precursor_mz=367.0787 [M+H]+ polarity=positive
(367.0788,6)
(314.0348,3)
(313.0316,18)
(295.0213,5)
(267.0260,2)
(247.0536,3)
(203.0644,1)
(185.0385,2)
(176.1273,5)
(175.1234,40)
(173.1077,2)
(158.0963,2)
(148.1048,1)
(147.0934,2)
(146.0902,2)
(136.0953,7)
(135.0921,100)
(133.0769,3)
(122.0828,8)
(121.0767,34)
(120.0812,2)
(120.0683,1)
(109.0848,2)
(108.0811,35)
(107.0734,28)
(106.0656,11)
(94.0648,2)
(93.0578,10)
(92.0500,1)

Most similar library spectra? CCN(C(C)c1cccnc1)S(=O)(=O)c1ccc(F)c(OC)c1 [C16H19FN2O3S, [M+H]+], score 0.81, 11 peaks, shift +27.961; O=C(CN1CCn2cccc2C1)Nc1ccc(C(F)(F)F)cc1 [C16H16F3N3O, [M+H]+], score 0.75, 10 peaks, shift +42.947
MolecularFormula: C16H18N2O4S2
Precursor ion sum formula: C16H19N2O4S2+
Compound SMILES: Cc1ccc(CN(CC2CC2)S(=O)(=O)c2csc(C(=O)O)c2)cn1
Which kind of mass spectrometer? Bruker timsTOF Pro 2
Energy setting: 40 eV
Collision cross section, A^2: 185.5
